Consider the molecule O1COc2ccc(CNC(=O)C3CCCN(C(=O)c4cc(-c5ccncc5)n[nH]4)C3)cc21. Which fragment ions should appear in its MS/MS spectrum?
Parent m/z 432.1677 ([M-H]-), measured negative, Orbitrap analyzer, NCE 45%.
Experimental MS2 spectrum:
S, above 30% of base peak: 144.0559; 187.0616
M, 5-30%: 41.9980 [CNO-]; 110.0605 [C6H8NO-]; 169.0511; 209.0823; 281.1036 [C15H13N4O2-]; 432.1671 [C23H22N5O4-]
